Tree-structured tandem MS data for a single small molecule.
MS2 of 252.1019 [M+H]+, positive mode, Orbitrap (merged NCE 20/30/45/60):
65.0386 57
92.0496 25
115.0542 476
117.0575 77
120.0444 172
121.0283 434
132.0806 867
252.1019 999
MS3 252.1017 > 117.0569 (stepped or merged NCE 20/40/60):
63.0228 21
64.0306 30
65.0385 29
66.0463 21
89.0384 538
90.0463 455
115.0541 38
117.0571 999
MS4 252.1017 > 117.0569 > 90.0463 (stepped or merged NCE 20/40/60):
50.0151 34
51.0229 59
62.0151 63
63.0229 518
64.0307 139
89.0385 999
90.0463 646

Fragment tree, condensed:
C16H14NO2+ -(C8H7O2)-> C8H7N+ -(CHN)-> C7H6+
Q: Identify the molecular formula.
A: C16H13NO2
Q: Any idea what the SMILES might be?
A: Oc1ccccc1C1=NC2c3ccccc3CC2O1
